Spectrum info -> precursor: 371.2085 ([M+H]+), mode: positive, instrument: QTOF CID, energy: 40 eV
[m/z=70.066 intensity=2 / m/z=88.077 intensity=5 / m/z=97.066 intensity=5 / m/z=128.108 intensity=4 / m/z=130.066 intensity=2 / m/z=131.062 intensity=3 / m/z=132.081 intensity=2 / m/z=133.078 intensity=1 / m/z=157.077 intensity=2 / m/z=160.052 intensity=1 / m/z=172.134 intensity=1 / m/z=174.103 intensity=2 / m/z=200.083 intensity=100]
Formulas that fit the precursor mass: C17H27FN4O4 (-1.1 ppm), C20H26N4O3 (+2.0 ppm), C12H30N6O5S (+3.7 ppm), C15H32FN2O5P (-5.6 ppm), C20H31FO3S (+9.3 ppm); 57 CHNOPSFCl formulas within 10 ppm
Formula: C20H26N4O3
Assign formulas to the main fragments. 200.083 C11H10N3O+, 97.066 C6H9O+, 88.077 C4H10NO+
Groups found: urea, benzene ring, morpholine, pyrazole
Putative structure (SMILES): Cc1cc(NC(=O)N2CC(C)OC3(CCOC3C)C2)nn1-c1ccccc1
Identified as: 1,7-dimethyl-N-(5-methyl-1-phenyl-1H-pyrazol-3-yl)-2,6-dioxa-9-azaspiro[4.5]decane-9-carboxamide
